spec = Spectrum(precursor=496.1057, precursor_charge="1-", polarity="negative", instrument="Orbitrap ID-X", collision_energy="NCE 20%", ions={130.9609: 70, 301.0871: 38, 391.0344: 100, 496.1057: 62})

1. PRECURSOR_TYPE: [M-H]-
2. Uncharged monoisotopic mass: 497.1126
3. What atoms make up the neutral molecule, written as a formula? C22H23N7OS3
4. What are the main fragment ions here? 391.0344 C14H13N7OS3-
5. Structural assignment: CCn1c(SCC(=O)Nc2nnc(SCc3cccc(C)c3)s2)nnc1-c1ccc(N)cc1
